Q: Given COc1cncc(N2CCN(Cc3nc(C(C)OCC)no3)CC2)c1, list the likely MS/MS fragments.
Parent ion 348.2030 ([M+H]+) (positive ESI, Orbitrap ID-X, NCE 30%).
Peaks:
  45.033 <3> [C2H5O+]
  70.065 <12> [C4H8N+]
  163.087 <8> [C9H11N2O+]
  191.105 <3> [C10H13N3O+]
  206.129 <100> [C11H16N3O+]
  276.146 <6> [C13H18N5O2+]
